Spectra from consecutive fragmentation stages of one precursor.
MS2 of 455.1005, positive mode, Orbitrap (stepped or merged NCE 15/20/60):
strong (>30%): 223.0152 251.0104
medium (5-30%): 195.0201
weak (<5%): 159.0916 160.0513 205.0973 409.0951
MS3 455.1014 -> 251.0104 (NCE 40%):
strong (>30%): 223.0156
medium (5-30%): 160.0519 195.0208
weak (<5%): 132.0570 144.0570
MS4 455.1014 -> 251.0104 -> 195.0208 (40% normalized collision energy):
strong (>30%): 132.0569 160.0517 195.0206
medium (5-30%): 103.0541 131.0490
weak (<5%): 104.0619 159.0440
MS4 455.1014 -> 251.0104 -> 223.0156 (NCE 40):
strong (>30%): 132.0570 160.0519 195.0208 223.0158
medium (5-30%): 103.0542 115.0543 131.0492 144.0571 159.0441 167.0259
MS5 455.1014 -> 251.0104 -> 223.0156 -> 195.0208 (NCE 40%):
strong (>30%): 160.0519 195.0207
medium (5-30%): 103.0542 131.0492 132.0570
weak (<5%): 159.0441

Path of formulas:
C23H20ClN2O6+ -(C11H12N2O2)-> C12H8ClO4+ -(C2O2)-> C10H8ClO2+
C23H20ClN2O6+ -(C11H12N2O2)-> C12H8ClO4+ -(CO)-> C11H8ClO3+ -(CO)-> C10H8ClO2+
adduct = [M+H]+
formula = C23H19ClN2O6
smiles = Cc1c(CC(=O)NC(Cc2c[nH]c3ccccc23)C(=O)O)c(=O)oc2cc(O)c(Cl)cc12
